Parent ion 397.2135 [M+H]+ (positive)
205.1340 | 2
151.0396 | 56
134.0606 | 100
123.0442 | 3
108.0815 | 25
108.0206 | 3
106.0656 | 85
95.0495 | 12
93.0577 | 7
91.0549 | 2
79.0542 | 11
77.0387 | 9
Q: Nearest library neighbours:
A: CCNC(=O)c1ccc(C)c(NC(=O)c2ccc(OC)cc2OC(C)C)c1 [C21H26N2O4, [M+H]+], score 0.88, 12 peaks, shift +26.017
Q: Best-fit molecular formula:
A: C23H28N2O4
Q: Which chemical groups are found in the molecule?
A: amide, methoxy, benzene ring
Q: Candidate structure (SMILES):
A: COc1ccc(C(=O)Nc2cc(C(=O)NCC3CC3)ccc2C)c(OC(C)C)c1
Q: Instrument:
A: Bruker timsTOF Pro 2
Q: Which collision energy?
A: 60 eV
Q: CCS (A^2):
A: 209.5
